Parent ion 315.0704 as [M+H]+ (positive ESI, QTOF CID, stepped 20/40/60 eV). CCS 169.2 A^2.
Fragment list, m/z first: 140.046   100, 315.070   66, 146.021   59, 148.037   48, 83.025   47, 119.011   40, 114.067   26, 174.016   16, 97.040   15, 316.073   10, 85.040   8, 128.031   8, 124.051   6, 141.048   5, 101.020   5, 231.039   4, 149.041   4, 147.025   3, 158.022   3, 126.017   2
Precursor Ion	C12H10F3N4O3+
Formula	C12H9F3N4O3
Groups	amide, benzene ring, aryl fluoride
Smiles	Cc1noc(CNC(=O)C(=O)Nc2cc(F)c(F)cc2F)n1
